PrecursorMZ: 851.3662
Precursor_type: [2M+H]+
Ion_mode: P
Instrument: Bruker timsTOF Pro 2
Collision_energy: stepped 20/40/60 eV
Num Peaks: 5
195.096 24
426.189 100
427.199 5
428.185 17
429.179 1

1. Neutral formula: C20H31N3O3S2
